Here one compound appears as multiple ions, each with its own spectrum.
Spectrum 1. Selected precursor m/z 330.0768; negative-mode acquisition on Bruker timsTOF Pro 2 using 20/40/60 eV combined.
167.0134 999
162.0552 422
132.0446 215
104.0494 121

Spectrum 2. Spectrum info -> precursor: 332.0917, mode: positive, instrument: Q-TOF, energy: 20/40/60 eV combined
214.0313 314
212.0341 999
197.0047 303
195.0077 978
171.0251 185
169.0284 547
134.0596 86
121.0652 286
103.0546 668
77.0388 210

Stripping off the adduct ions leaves 331.0841 from 330.0768 as [M-H]-, 331.0844 from 332.0917 as [M+H]+.
- What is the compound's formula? C15H14ClN5O2
- Determine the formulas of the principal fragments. from the [M-H]- precursor, 167.0134 C6H4ClN4-; 132.0446 C8H6NO-; 104.0494 C7H6N-
- Structure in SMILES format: N(C(=O)NC(CO)c1ccccc1)c1nc2ccc(Cl)cn2n1
